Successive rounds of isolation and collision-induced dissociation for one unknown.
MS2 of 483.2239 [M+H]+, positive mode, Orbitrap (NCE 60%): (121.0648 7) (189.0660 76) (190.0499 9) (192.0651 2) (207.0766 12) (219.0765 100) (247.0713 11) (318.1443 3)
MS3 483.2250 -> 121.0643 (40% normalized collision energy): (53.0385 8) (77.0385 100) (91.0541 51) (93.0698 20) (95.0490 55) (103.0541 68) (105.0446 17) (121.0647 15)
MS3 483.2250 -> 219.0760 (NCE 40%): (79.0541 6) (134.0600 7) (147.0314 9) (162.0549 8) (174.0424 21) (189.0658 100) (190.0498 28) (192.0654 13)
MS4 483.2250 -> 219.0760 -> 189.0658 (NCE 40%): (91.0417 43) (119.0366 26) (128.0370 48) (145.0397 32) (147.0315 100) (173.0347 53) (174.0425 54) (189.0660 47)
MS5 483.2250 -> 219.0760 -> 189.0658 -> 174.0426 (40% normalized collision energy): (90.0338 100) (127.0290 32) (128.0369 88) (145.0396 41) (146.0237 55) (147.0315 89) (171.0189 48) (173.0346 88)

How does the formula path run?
C25H31N4O6+ -(C17H22N4O5)-> C8H9O+
C25H31N4O6+ -(C14H20N2O3)-> C11H11N2O3+ -(CH2O)-> C10H9N2O2+ -(CH3)-> C9H6N2O2+
- Composition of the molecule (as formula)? C25H30N4O6
- How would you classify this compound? Organic acids and derivatives > Carboxylic acids and derivatives > Amino acids, peptides, and analogues
- Which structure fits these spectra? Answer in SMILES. c12cc(OC)c(OC)cc1ncn(CC(=O)NC(C(=O)NCCc1ccc(O)cc1)C(C)C)c2=O
